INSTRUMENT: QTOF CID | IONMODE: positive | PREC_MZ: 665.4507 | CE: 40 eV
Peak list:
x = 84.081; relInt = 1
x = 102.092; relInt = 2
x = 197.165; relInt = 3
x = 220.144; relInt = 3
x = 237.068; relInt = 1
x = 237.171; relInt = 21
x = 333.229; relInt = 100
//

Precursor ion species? [2M+H]+. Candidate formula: C18H28N4O2. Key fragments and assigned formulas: 333.229 C18H29N4O2+; 237.171 C12H21N4O+; 197.165 C11H21N2O+. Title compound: N-[(3R)-1-[2-(3,5-dimethyl-1H-pyrazol-4-yl)acetyl]piperidin-3-yl]cyclopentanecarboxamide. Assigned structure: c1(CC(=O)N2CCCC(NC(=O)C3CCCC3)C2)c(C)n[nH]c1C.
